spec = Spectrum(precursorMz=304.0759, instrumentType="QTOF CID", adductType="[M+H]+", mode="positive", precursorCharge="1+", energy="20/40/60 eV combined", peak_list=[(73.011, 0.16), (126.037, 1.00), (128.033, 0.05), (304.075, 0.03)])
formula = C14H13N3O3S
fragments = 126.037 C6H8NS+
smiles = c1(C)cnc(C(C)NC(=O)c2cc(-c3ccco3)on2)s1
